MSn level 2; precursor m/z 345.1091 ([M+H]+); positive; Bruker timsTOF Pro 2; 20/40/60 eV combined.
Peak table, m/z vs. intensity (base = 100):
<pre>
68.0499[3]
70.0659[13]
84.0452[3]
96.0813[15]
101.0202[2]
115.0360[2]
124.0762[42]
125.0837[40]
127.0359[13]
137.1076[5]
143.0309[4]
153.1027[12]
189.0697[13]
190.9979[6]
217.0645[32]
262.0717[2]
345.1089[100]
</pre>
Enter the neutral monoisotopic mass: 344.1006
Assign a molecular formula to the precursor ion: C15H19F2N2O3S+
Give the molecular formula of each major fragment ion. 217.0645 C8H13N2O3S+, 190.9979 C7H5F2O2S+, 153.1027 C8H13N2O+, 127.0359 C7H5F2+, 125.0837 C7H11NO+, 124.0762 C7H10NO+, 96.0813 C6H10N+, 70.0659 C4H8N+
Interpret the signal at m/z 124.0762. C7H10NO+
Q: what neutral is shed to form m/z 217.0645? C7H6F2
Marker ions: 70.0659 = pyrrolinium (proline/pyrrolidine immonium)
Write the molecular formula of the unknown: C15H18F2N2O3S
Compute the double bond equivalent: 7
Anyone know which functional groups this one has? lactam, sulfonamide, benzene ring, aryl fluoride
Tentative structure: C=CCN1CCC(N(C)S(=O)(=O)c2cc(F)c(C)cc2F)C1=O
